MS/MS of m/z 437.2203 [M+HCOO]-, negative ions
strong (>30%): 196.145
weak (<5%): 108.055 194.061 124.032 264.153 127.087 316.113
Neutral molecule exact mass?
392.2224
Best-fit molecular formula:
C20H29FN4O3
Formula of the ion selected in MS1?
C21H30FN4O5-
Structure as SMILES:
COc1ccc(CCNC(=O)N2CCN(C(=O)C3CCCN3C)CC2)cc1F
MS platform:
Bruker timsTOF Pro 2
Collision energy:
40 eV
Collision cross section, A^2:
205.4
